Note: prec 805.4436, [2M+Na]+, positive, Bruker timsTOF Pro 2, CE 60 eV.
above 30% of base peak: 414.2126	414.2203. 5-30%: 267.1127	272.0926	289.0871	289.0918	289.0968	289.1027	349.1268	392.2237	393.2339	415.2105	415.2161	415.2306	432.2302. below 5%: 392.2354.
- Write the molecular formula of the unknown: C24H29N3O2
- Report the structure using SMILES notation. O=C(NCCc1ccccc1)c1ccc(NC(=O)N2CCC(C3CCC3)C2)cc1
